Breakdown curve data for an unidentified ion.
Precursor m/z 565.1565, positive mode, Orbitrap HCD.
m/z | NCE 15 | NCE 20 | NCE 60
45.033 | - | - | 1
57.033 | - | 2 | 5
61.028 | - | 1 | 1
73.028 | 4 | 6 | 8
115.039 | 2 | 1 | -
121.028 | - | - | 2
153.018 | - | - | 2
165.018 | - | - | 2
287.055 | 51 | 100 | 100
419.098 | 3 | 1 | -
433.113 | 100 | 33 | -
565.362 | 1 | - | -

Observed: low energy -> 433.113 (C21H21O10+) base peak; high energy -> 287.055 (C15H11O6+) base peak.
1. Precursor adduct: [M+H]+
2. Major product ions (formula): 433.113 C21H21O10+; 287.055 C15H11O6+
3. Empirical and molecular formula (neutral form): C26H28O14
4. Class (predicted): Phenylpropanoids and polyketides > Flavonoids > Flavonoid glycosides
5. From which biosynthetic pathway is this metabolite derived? Shikimates and Phenylpropanoids / Flavonoids / Flavonols
6. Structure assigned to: Kaenpferol 3-xyloside 7-rhamnoside
7. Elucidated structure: CC1OC(Oc2cc(O)c3c(=O)c(OC4OCC(O)C(O)C4O)c(-c4ccc(O)cc4)oc3c2)C(O)C(O)C1O
